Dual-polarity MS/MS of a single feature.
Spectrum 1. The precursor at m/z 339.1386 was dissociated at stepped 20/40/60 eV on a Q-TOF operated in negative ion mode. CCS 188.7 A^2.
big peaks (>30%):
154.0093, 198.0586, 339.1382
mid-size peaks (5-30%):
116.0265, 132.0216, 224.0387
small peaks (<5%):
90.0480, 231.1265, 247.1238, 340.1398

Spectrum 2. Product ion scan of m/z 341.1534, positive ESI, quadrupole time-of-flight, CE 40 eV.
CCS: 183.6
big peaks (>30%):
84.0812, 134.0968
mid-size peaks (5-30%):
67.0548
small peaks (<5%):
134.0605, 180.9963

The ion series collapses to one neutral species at 340.1459 from 339.1386 as [M-H]-, 340.1461 from 341.1534 as [M+H]+.
FORMULA: C16H24N2O4S
FRAGMENTS: from the [M-H]- precursor, 231.1265 C14H17NO2-, 224.0387 C10H10NO3S-, 198.0586 C9H12NO2S-, 154.0093 C7H6O2S-, 116.0265 C8H4O-
SMILES: COCC1CCC1NC(=O)Cc1ccc(S(=O)(=O)N(C)C)cc1
